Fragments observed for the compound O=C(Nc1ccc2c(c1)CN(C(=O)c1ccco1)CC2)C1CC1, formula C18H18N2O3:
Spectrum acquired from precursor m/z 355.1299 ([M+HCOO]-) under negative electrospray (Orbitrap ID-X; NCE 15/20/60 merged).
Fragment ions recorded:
{44.9976   100; 186.0914   8; 199.0868   5; 213.1025   2; 241.0972   6; 309.1243   89}
